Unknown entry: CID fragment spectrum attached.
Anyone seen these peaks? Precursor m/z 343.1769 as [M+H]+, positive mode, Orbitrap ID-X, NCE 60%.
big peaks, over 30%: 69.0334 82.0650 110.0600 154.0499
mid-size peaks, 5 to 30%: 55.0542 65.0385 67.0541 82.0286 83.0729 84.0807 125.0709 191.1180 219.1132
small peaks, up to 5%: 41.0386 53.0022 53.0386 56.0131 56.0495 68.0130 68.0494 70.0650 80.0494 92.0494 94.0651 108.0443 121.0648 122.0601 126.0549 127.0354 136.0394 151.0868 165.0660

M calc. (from [M+H]+): 343.1769 - 1.0073 = 342.1696 Da
22 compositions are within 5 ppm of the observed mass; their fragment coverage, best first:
C18H22N4O3 +1.3 ppm, 99%
C15H23FN4O4 -2.1 ppm, 99%
C16H27N2O4P -3.6 ppm, 99%
C17H27ClN2O3 -4.1 ppm, 95%
C13H25F3N4OS -1.4 ppm, 90%
Tie-break: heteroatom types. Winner C18H22N4O3 (+1.3 ppm, RDBE 10); runner-up C15H23FN4O4 needs more element kinds.
What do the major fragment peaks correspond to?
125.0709 C6H9N2O+, loss of C12H14N2O2
110.0600 C6H8NO+, loss of C12H15N3O2
82.0650 C5H8N+, loss of C13H15N3O3
69.0334 C4H5O+, loss of C14H18N4O2
67.0541 C5H7+, loss of C13H16N4O3
Substructure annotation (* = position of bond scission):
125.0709 *Oc1nc(C)cc(C)n1
110.0600 *c1cc(C2CC2)on1
82.0650 *C1CCCN(*)C1
Spectrum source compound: Cc1cc(C)nc(OC2CCCN(C(=O)c3cc(C4CC4)on3)C2)n1, C18H22N4O3.
